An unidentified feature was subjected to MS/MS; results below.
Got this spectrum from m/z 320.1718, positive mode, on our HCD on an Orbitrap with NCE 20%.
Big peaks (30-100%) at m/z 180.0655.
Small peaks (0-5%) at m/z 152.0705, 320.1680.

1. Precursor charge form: [M+H]+
2. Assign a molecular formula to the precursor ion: C15H22N5O3+
3. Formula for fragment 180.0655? C9H10NO3+
4. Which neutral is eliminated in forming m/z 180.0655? C6H12N4
5. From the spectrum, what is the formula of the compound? C15H21N5O3
6. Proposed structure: COc1cn(CC(=O)Nc2n[nH]c(CC(C)C)n2)c(C)cc1=O
